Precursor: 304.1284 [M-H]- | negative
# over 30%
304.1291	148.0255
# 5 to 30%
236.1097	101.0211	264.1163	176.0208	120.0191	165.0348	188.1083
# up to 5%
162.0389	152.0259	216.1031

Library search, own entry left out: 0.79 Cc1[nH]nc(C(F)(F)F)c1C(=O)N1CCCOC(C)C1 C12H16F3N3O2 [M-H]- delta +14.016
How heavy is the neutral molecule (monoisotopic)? 305.1351
Formulas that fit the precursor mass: C15H22ClF2NO (-0.4 ppm), C13H18F3N3O2 (+1.9 ppm), C10H20ClN7O2 (-3.4 ppm), C11H23F3NO3P (-3.6 ppm), C16H17F2N3O (+5.6 ppm); 26 CHNOPSFCl formulas within 10 ppm
What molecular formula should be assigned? C13H18F3N3O2
Library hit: 4-[5-methyl-3-(trifluoromethyl)-1H-pyrazole-4-carbonyl]-2-propylmorpholine
What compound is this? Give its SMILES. CCCC1CN(C(=O)c2c(C(F)(F)F)n[nH]c2C)CCO1
Which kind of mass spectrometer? Bruker timsTOF Pro 2
Collision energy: 40 eV
CCS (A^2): 165.9
